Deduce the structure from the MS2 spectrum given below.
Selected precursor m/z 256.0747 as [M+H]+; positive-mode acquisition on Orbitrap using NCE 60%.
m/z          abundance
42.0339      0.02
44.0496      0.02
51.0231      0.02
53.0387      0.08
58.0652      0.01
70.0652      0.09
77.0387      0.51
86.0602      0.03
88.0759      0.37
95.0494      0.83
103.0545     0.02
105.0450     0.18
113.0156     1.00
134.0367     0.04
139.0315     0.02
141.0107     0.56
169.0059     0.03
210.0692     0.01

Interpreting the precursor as [M+H]+ gives M = 256.0747 - 1.0073, i.e. 255.0674 Da.
Against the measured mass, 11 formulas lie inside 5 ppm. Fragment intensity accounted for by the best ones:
C8H15FNO5P +0.9 ppm, 66%
C10H13N3O3S -1.3 ppm, 58%
C12H14ClNO3 +4.7 ppm, 95%
Result: C12H14ClNO3 explains the most MS/MS signal at +4.7 ppm, RDBE 6.
MS2 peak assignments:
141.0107 C7H6ClO+, loss of C5H9NO2
113.0156 C6H6Cl+, loss of C6H9NO3
88.0759 C4H10NO+, loss of C8H5ClO2
77.0387 C6H5+, loss of C6H10ClNO3; phenyl
70.0652 C4H8N+, loss of C8H7ClO3
Likely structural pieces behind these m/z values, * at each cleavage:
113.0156 *c1ccc(Cl)cc1
88.0759 *N1CCOCC1
77.0387 *c1ccc(*)cc1
Spectrum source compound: O=C(O)C(c1ccc(Cl)cc1)N1CCOCC1, C12H14ClNO3.
